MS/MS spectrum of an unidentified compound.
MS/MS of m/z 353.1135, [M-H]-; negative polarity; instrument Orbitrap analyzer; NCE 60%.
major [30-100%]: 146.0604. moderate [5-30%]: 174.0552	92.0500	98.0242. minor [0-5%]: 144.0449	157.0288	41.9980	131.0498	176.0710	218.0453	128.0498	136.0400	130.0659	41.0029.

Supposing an [M-H]- ion, M works out to 353.1135 + 1.0073 = 354.1208 Da.
Accurate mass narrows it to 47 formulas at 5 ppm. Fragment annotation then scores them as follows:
C14H19ClN6O3 +0.2 ppm, 100%
C13H19N6O4P +0.7 ppm, 100%
C12H15FN8O4 +2.1 ppm, 100%
C19H18N2O5 -2.2 ppm, 100%
Result: C19H18N2O5 (-2.2 ppm, RDBE 12). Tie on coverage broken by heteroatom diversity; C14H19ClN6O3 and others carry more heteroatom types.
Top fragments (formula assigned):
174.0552 C10H8NO2-, loss of C9H9NO3
146.0604 C9H8NO-, loss of C10H9NO4
144.0449 C9H6NO-, loss of C10H11NO4
98.0242 C4H4NO2-, loss of C15H13NO3
92.0500 C6H6N-, loss of C13H11NO5
Fragments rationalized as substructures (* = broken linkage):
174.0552 *Oc1cccc(N2CC(*)CC2=O)c1
92.0500 *Nc1cccc(*)c1
This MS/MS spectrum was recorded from COc1cccc(N2CC(C(=O)Nc3cccc(C(=O)O)c3)CC2=O)c1, which has the formula C19H18N2O5.
